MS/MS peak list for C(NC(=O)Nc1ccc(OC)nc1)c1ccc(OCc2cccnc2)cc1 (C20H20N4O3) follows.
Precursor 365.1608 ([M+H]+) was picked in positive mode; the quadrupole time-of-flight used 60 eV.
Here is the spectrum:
Mz:65.039, RelativeIntensity:4, label:C5H5+
Mz:80.038, RelativeIntensity:2, label:C4H4N2+
Mz:91.030, RelativeIntensity:4, label:C5H3N2+
Mz:92.050, RelativeIntensity:100, label:C6H6N+
Mz:108.032, RelativeIntensity:5, label:C5H4N2O+
Mz:110.048, RelativeIntensity:6, label:C5H6N2O+
Mz:119.025, RelativeIntensity:9, label:C6H3N2O+
Mz:123.056, RelativeIntensity:3, label:C6H7N2O+
Mz:125.070, RelativeIntensity:3, label:C6H9N2O+
Mz:136.027, RelativeIntensity:24, label:C6H4N2O2+
Mz:151.051, RelativeIntensity:29, label:C7H7N2O2+
